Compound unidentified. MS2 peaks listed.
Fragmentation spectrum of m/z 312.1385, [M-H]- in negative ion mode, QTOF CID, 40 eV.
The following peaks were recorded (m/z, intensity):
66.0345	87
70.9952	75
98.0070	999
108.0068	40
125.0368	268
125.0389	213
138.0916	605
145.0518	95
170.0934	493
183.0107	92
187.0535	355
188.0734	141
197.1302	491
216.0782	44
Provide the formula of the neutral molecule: C14H23N3O3S
Putative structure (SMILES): CN(C)C(=O)CNC(=O)C1CSCN1C(=O)C1CCCC1
